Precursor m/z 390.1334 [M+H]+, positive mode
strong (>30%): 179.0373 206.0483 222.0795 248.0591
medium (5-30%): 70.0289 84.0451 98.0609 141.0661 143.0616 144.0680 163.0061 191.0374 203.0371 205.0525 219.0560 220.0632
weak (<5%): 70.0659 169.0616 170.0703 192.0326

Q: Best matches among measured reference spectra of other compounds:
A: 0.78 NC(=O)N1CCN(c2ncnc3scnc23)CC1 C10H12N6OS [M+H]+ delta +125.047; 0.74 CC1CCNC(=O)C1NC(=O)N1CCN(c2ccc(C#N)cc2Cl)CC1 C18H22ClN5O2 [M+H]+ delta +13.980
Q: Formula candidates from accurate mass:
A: C13H23ClF3N5OS (-0.7 ppm), C18H20ClN5O3 (+1.7 ppm), C16H25ClN3O4P (-2.6 ppm), C15H19F3N5O2P (+8.4 ppm); 122 CHNOPSFCl formulas within 10 ppm
Q: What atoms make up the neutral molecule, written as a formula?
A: C18H20ClN5O3
Q: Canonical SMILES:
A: c1cc(C#N)cc(Cl)c1N1CCN(C(=O)NC2CCC(=O)N(C)C2=O)CC1
Q: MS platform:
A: Bruker timsTOF Pro 2
Q: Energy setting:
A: 40 eV
Q: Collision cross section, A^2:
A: 200.1
